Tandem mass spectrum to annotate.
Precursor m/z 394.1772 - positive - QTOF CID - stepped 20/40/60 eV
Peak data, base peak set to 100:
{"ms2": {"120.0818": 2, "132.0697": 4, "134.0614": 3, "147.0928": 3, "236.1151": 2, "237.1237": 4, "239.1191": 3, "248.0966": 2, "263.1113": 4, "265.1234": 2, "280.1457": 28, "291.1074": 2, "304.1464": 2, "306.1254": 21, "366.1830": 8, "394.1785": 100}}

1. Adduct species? [M+H]+
2. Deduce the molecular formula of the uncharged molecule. C22H23N3O4
3. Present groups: amide, methoxy, benzene ring, pyrazole
4. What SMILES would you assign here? COc1cccc(-c2cc(NC(=O)C3COCCO3)n(-c3ccc(C)cc3)n2)c1
5. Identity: N-[3-(3-methoxyphenyl)-1-(4-methylphenyl)-1H-pyrazol-5-yl]-1,4-dioxane-2-carboxamide
